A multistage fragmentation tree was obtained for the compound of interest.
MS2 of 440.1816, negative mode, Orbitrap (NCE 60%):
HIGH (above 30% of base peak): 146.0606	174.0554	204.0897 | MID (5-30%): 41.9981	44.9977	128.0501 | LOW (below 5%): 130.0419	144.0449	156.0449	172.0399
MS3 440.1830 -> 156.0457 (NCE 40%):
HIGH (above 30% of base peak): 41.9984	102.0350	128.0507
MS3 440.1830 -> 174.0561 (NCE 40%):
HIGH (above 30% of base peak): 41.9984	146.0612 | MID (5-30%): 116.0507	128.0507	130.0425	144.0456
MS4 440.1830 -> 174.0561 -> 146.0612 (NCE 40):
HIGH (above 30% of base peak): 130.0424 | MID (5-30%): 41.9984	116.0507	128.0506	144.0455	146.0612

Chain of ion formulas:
C23H26N3O6- -(C13H20N2O5)-> C10H6NO-
C23H26N3O6- -(C13H18N2O4)-> C10H8NO2- -(CO)-> C9H8NO-
1. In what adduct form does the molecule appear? [M+HCOO]-
2. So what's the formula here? C22H25N3O4
3. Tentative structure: COc1ccc(C(=O)N2CCCC2)cc1NC(=O)NC1c2ccccc2CC1O
